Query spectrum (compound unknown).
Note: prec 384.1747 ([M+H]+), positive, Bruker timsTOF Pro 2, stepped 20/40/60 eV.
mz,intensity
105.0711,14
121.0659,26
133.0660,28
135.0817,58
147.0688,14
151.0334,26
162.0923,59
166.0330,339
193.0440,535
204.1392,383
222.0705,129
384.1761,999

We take [M+H]+, so the intact neutral weighs 384.1747 - 1.0073 = 383.1674 Da.
Elemental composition C21H25N3O2S (+1.8 ppm, RDBE 11), picked from 80 formulas within 10 ppm.
Fragment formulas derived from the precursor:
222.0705 C10H12N3OS+, loss of C11H14O
204.1392 C13H18NO+, loss of C8H8N2OS
193.0440 C9H9N2OS+, loss of C12H17NO
162.0923 C10H12NO+, loss of C11H14N2OS
135.0817 C9H11O+, loss of C12H15N3OS
Best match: 5,6-dimethyl-2-[(6-propoxy-1,2,3,4-tetrahydroisoquinolin-2-yl)methyl]-3H,4H-thieno[2,3-d]pyrimidin-4-one (C21H25N3O2S), SMILES CCCOc1ccc2c(c1)CCN(Cc1nc3sc(C)c(C)c3c(=O)[nH]1)C2
